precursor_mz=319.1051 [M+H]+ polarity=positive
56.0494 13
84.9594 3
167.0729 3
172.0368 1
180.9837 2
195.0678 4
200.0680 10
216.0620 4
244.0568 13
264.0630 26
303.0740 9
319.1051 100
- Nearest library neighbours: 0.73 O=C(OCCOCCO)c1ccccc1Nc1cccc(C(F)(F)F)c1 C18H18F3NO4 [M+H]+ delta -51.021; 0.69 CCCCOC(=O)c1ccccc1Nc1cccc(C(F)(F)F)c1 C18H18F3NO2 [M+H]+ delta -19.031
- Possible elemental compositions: C17H13F3N2O (-0.5 ppm), C19H17ClF2 (-2.7 ppm), C12H11FN8O2 (-3.4 ppm), C13H22Cl2F2O2 (+4.2 ppm); 33 CHNOPSFCl formulas within 5 ppm
- Write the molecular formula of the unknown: C17H13F3N2O
- Annotated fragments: 303.0740 C16H10F3N2O+
- Tentative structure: CCc1nc(=O)c2ccccc2n1-c1cccc(C(F)(F)F)c1
- Instrument: Orbitrap ID-X
- Collision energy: merged NCE 20/60
